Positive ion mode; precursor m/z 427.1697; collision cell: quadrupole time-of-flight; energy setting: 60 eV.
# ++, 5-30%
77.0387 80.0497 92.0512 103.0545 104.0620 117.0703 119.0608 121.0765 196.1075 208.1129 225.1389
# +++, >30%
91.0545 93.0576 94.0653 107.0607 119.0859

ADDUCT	[M+H]+
CANDIDATE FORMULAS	C17H25F3N2O7 (+2.4 ppm), C23H26N2O4S (+2.6 ppm), C12H28F2N4O8S (+6.6 ppm); 190 CHNOPSFCl formulas within 10 ppm
FORMULA	C23H26N2O4S
PRECURSOR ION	C23H27N2O4S+
FRAGMENTS	119.0859 C9H11+, 107.0607 C6H7N2+, 94.0653 C6H8N+, 93.0576 C6H7N+, 91.0545 C7H7+
DIAGNOSTIC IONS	91.0545 = benzyl/tropylium; 77.0387 = phenyl
SMILES	CCc1ccc(CN(Cc2cccnc2)S(=O)(=O)c2cc(OC)ccc2OC)cc1
